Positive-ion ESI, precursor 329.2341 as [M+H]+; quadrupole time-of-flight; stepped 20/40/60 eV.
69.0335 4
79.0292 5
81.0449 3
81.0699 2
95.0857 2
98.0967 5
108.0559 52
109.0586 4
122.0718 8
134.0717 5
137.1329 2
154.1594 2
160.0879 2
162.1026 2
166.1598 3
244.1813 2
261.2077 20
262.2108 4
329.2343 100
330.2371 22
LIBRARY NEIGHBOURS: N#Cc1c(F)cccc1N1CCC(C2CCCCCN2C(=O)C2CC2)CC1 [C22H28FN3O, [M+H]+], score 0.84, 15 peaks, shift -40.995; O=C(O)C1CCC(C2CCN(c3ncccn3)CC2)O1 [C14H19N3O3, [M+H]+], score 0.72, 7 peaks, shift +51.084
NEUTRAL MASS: 328.2263
FORMULA: C19H28N4O
PRECURSOR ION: C19H29N4O+
FRAGMENTS: 261.2077 C15H25N4+, 122.0718 C6H8N3+, 108.0559 C5H6N3+, 98.0967 C6H12N+, 79.0292 C4H3N2+
SMILES: O=C(C1CC1)N1CCCCCC1C1CCN(c2ncccn2)CC1
NAME: 1-cyclopropanecarbonyl-2-[1-(pyrimidin-2-yl)piperidin-4-yl]azepane
